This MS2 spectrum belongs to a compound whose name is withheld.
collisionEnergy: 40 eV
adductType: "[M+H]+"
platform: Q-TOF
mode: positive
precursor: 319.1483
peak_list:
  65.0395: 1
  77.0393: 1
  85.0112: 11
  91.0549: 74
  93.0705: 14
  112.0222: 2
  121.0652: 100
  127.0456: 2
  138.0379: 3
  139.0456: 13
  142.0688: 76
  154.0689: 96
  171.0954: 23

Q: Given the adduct [M+H]+, what is the neutral mass? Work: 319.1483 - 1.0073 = 318.1410 Da.
46 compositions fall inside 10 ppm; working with C17H22N2O2S (+2.6 ppm; RDBE 8).
Fragment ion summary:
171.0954 C8H15N2S+, loss of C9H8O2
154.0689 C8H12NS+, loss of C9H11NO2
142.0688 C7H12NS+, loss of C10H11NO2
121.0652 C8H9O+, loss of C9H14N2OS
91.0549 C7H7+, loss of C10H16N2O2S; benzyl/tropylium
Note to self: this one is COc1ccccc1CC(=O)NCCc1csc(C(C)C)n1, C17H22N2O2S.
